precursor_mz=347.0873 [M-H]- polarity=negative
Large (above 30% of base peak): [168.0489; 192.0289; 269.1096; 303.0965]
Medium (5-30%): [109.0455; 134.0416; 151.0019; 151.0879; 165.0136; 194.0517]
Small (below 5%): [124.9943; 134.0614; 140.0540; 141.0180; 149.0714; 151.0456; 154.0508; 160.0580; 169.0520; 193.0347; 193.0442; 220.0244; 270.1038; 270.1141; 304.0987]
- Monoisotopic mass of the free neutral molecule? 348.0944
- Candidate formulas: C17H17FN2O3S (+0.5 ppm), C14H16ClF3N4O (-5.4 ppm), C9H22ClN4O6P (-5.7 ppm); 107 CHNOPSFCl formulas within 10 ppm
- From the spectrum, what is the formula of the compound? C17H17FN2O3S
- SMILES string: O=C(O)C1CCCCN1C(=O)c1cnc(Cc2ccc(F)cc2)s1
- Best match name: (2R)-1-{2-[(4-fluorophenyl)methyl]-1,3-thiazole-5-carbonyl}piperidine-2-carboxylic acid
- Instrument: Bruker timsTOF Pro 2
- Which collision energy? 40 eV
- CCS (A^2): 187.2
